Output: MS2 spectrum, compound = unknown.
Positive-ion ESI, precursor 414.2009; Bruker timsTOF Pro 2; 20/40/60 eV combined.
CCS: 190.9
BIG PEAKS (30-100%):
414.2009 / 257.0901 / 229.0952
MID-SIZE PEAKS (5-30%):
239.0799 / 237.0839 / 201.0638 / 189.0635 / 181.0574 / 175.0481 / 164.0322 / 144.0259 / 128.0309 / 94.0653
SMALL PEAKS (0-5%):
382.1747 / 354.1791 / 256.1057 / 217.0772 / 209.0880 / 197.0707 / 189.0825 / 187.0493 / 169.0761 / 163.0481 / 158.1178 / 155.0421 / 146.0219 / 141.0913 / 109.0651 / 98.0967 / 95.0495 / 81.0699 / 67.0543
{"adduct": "[M+H]+", "neutral_mass": "413.1926", "precursor_ion": "C20H27F3N3O3+", "fragments": "257.0901 C12H12F3N2O+, 237.0839 C12H11F2N2O+, 229.0952 C11H12F3N2+, 201.0638 C9H8F3N2+, 189.0635 C8H8F3N2+, 175.0481 C7H6F3N2+, 128.0309 C6H4F2N+, 94.0653 C6H8N+", "formula": "C20H26F3N3O3", "rdbe": "8", "groups": "ester; amide; methoxy; aniline nitrogen; pyridine; piperidine; trifluoromethyl", "smiles": "COC(=O)C1(NC(=O)C2CCCN(c3ncccc3C(F)(F)F)C2)CCCCC1"}
